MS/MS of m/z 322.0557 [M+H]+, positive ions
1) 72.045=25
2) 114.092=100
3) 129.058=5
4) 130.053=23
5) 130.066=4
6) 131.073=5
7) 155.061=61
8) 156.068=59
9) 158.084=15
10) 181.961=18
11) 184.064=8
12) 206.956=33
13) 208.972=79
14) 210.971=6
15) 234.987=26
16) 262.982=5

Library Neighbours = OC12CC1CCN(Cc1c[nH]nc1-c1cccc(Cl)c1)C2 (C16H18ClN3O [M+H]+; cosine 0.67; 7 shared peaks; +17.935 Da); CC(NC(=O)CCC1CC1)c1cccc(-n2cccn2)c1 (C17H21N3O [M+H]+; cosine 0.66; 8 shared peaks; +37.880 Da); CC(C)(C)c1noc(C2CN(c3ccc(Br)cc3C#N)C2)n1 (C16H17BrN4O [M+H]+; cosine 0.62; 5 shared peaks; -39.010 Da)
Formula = C14H16BrN3O
Fragments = 208.972 C8H6BrN2+; 206.956 C8H4BrN2+; 156.068 C10H8N2+; 155.061 C10H7N2+; 114.092 C6H12NO+
Smiles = CCCNC(=O)C1CN(c2ccc(Br)cc2C#N)C1
Instrument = Bruker timsTOF Pro 2
Collision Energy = 40 eV
Ccs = 170.7
